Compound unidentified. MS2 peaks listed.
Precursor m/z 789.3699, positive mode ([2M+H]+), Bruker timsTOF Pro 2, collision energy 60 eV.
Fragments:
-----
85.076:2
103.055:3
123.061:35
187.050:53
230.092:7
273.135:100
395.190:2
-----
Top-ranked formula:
C22H23FN4O2
Proposed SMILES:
Cc1nnc(-c2cccc(C(=O)N3CCN(C(C)c4cccc(F)c4)CC3)c2)o1
So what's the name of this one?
1-[1-(3-fluorophenyl)ethyl]-4-[3-(5-methyl-1,3,4-oxadiazol-2-yl)benzoyl]piperazine
